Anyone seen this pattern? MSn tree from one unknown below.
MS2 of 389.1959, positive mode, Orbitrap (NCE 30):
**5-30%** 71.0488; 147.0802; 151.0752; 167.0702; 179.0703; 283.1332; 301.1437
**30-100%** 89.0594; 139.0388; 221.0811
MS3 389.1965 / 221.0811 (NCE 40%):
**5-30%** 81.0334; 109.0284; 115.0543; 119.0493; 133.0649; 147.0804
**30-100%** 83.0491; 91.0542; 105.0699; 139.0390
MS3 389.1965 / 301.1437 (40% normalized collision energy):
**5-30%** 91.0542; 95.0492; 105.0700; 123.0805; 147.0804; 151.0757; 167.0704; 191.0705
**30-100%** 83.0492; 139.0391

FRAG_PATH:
C22H29O6+, minus C4H8O2 gives C18H21O4+
Give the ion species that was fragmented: [M+H]+. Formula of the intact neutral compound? C22H28O6. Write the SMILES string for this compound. CC1(O)C(C)OC(C)(C=CC=CC=CC=Cc2oc(=O)cc(OC)c2C)C1O. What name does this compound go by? 7-desmethylcitreoviridin.
